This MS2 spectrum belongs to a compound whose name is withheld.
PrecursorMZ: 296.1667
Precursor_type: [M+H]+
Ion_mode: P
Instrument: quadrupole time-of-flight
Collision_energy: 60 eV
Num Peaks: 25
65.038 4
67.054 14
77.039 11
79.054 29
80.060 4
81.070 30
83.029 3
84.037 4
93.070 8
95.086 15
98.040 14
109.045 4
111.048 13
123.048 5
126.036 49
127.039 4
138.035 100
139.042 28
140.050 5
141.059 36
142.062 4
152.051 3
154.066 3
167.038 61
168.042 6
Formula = C16H22FNO3
Smiles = COc1cc(F)ccc1N(C)C(=O)CCC1CCC(C)O1
